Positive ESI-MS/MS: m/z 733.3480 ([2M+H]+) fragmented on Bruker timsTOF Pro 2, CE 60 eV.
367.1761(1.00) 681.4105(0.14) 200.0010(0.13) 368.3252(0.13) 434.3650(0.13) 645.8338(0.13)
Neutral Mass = 366.1692
Formula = C20H22N4O3
Fragments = 367.1761 C20H23N4O3+
Rdbe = 12
